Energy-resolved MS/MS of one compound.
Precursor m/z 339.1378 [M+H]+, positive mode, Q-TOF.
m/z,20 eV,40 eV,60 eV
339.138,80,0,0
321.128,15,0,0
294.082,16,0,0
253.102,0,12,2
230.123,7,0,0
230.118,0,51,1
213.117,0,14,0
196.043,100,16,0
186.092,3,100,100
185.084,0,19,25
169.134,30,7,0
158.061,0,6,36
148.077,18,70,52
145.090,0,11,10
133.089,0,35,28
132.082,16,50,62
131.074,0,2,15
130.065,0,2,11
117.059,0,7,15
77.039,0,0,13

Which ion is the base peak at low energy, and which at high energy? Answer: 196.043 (C9H10NO2S+) and 186.092 (C12H12NO+), respectively.
- What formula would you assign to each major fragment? 321.128 C16H21N2O3S+, 294.082 C14H16NO4S+, 253.102 C12H17N2O2S+, 230.118 C14H16NO2+, 196.043 C9H10NO2S+, 186.092 C12H12NO+, 158.061 C10H8NO+, 133.089 C9H11N+
- Molecular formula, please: C16H22N2O4S
- Can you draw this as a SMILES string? CN(C)S(=O)(=O)c1ccc2c(c1)CCCN2C(=O)C1CCOC1
- Record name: N,N-dimethyl-1-(oxolane-3-carbonyl)-1,2,3,4-tetrahydroquinoline-6-sulfonamide
